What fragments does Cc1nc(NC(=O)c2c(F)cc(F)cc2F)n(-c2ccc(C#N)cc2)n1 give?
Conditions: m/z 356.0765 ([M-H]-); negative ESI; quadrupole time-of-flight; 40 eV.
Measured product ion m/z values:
111.0055, 172 C6HF2-
118.0102, 47
131.0116, 233 C6H2F3-
138.0164, 127 C7H2F2N-
142.0411, 54
282.0492, 33
295.0442, 1000 C15H5F2N4O-
309.0597, 63 C16H7F2N4O-
CCS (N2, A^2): 177.8
